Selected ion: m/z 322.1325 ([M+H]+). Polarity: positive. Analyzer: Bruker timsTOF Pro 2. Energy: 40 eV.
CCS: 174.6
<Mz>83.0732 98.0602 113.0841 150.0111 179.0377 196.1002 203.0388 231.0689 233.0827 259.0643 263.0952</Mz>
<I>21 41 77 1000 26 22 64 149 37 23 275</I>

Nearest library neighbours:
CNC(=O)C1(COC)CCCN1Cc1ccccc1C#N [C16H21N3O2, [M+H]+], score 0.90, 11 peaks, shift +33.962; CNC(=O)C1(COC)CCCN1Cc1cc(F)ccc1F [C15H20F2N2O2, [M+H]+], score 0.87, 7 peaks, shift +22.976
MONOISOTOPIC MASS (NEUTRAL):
321.1244
Possible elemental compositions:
C14H19N5O2S (-2.2 ppm), C16H20ClN3O2 (+2.6 ppm), C12H18F3N5S (+5.4 ppm), C11H17F6N3O (-7.3 ppm); 45 CHNOPSFCl formulas within 10 ppm
Candidate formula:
C16H20ClN3O2
What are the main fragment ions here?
263.0952 C14H16ClN2O+; 231.0689 C13H12ClN2+; 150.0111 C8H5ClN+
Translate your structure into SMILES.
c1(CN2CCCC2(COC)C(=O)NC)ccc(Cl)cc1C#N
